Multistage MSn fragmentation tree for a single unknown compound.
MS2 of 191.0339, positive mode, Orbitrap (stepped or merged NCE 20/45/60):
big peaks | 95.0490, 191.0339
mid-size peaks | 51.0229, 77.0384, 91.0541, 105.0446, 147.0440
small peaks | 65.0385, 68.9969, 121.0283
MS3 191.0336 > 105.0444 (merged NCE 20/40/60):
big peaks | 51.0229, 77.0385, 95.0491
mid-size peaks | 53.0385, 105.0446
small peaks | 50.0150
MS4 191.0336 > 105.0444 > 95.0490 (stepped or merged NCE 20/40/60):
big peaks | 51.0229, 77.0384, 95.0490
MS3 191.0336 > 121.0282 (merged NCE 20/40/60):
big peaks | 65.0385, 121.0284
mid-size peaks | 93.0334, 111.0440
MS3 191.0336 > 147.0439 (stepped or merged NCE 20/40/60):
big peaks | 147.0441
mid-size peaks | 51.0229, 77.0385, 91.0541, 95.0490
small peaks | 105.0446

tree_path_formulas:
C10H7O4+ -(CO2)-> C9H7O2+
Adduct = [M+H]+
Formula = C10H6O4
Class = Benzopyrans / 1-benzopyrans
Smiles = O=C(O)c1cc(=O)c2ccccc2o1
Name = chromocarb
